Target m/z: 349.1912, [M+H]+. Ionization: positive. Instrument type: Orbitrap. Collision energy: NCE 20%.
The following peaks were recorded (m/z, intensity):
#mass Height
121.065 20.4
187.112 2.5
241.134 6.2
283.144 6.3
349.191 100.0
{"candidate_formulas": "C22H24N2O2 (+0.4 ppm), C15H29F4O2P (-0.6 ppm), C14H28N4O4S (+2.3 ppm); 22 CHNOPSFCl formulas within 5 ppm", "formula": "C22H24N2O2", "smiles": "COc1cccc(CN2C(=O)C3CCCC3=Nc3cc(C)c(C)cc32)c1"}
